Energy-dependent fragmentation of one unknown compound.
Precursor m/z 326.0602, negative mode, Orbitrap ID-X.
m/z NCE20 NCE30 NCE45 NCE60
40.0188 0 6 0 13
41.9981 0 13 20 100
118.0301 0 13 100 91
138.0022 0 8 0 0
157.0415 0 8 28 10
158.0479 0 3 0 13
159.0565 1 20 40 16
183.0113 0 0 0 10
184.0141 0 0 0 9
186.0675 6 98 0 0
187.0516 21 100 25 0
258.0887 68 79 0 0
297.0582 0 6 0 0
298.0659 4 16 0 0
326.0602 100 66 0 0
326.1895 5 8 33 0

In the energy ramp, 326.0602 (C16H12N3O3S-) starts as the base peak and 41.9981 (CNO-) ends as it.
Ion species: [M-H]-
Which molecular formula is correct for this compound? C16H13N3O3S
Give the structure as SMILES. O=C(NCc1ccsc1)c1cc(-c2ccc3c(c2)OCO3)n[nH]1
